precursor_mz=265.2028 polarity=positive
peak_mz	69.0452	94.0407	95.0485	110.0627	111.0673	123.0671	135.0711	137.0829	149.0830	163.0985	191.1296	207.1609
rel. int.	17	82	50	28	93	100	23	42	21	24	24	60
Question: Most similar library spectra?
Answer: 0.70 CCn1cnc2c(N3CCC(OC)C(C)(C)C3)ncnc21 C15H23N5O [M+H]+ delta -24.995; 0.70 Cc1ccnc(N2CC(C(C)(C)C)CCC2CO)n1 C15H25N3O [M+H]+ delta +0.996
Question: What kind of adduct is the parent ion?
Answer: [M+H]+
Question: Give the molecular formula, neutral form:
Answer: C14H24N4O
Question: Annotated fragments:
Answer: 137.0829 C6H9N4+; 123.0671 C5H7N4+; 94.0407 C4H4N3+
Question: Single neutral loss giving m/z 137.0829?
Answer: C8H16O
Question: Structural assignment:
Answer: CC(CO)Nc1nccc(N2CCCC(C)(C)C2)n1
Question: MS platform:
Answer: Bruker timsTOF Pro 2
Question: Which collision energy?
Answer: 60 eV
Question: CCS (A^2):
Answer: 166.5
